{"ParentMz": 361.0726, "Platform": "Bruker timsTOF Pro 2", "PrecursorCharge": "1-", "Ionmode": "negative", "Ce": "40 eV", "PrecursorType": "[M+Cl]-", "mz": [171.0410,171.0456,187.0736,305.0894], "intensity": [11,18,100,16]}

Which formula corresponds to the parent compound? C16H14F4N2O. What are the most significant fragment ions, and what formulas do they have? 305.0894 C16H12F3N2O-; 187.0736 C10H10F3-. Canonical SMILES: CCC(C(=O)Nc1ccncc1F)c1cccc(C(F)(F)F)c1.
